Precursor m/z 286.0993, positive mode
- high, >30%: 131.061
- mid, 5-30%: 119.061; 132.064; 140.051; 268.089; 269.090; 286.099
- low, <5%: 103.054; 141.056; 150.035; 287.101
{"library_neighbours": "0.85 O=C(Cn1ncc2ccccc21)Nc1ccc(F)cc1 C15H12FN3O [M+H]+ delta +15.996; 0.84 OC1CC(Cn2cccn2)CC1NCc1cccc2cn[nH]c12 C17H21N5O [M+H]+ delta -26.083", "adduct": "[M+H]+", "formula": "C15H12FN3O2", "smiles": "O=C(Cn1ncc2ccccc21)Nc1c(O)cccc1F", "instrument": "Bruker timsTOF Pro 2", "collision_energy": "20 eV", "ccs": "161.7"}
